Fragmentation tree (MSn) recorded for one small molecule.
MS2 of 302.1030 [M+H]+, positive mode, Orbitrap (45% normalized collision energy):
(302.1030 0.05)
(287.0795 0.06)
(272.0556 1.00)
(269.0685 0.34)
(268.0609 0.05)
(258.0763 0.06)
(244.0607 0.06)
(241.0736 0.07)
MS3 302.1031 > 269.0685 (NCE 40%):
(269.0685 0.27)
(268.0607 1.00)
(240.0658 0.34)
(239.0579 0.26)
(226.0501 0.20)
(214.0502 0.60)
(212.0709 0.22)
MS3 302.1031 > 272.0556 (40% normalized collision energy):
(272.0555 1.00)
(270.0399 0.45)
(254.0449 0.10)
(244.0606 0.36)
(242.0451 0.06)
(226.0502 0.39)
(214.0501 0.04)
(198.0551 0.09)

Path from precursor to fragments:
C16H16NO5+ -(CH5O)-> C15H11NO4+
C16H16NO5+ -(C2H6)-> C14H10NO5+
Which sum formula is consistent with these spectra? C16H15NO5. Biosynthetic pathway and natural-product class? Alkaloids > Anthranilic acid alkaloids > Acridone alkaloids. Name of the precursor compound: 1,5-dihydroxy-2,3-dimethoxy-10-methyl-9-acridone. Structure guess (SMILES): COc1cc2c(c(O)c1OC)c(=O)c1cccc(O)c1n2C. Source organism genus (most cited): Glycosmis.
